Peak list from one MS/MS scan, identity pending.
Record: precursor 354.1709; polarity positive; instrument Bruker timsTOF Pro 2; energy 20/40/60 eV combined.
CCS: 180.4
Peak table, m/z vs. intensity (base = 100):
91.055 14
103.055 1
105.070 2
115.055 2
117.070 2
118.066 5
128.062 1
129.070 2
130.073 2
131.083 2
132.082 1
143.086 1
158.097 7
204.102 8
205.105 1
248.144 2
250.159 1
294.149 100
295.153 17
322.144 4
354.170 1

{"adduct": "[M+H]+", "formula": "C21H23NO4", "smiles": "COC(C(=O)N1CCC(C(=O)O)(c2ccccc2)CC1)c1ccccc1"}
